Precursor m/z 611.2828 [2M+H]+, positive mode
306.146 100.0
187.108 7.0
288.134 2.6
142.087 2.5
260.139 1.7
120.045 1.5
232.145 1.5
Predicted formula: C15H19N3O4
Translate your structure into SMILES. O=C(O)CN1CCCCC(NC(=O)Cc2cccnc2)C1=O
MS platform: Bruker timsTOF Pro 2
Which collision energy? 40 eV
Collision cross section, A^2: 227.8
